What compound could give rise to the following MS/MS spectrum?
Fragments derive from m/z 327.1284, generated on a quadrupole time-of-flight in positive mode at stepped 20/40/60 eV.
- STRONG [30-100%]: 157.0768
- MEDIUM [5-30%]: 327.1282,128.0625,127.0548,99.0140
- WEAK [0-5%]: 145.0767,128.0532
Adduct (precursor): [M+H]+
So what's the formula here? C17H18N4OS
Candidate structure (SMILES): CCCc1ncc(C(=O)NCc2ccc(-c3ccn[nH]3)cc2)s1
